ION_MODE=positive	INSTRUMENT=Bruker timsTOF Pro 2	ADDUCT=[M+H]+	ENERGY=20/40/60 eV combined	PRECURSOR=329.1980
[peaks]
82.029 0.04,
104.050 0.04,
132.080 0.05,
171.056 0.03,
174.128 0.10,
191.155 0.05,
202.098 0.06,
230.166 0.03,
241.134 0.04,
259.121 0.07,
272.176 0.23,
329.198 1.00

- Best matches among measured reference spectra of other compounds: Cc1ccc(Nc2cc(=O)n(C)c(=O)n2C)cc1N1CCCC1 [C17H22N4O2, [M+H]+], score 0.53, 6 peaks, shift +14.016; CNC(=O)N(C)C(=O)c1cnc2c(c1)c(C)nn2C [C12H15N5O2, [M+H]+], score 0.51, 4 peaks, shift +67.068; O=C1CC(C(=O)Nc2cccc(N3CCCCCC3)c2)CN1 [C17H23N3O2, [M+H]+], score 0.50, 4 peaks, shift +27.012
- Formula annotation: C18H24N4O2
- What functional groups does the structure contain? aniline nitrogen; benzene ring; piperidine; pyrimidine
- Compound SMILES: CC1CCN(c2cccc(Nc3cc(=O)n(C)c(=O)n3C)c2)CC1
